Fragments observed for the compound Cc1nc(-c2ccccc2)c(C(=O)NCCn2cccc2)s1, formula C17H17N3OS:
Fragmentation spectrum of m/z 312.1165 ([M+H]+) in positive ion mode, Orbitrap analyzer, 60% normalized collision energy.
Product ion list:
89.038 [32]
91.054 [47]
133.010 [999]
135.026 [49]
161.005 [45]
174.037 [107] C10H8NS+
176.053 [43] C10H10NS+
201.048 [100] C11H9N2S+
202.032 [249] C11H8NOS+
